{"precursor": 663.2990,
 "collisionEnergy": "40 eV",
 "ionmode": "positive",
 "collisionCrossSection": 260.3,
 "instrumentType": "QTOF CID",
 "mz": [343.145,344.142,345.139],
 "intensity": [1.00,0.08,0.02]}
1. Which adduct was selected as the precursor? [2M+Na]+
2. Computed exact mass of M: 320.1558
3. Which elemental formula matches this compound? C17H24N2O2S
4. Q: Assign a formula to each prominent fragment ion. 343.145 C17H24N2NaO2S+
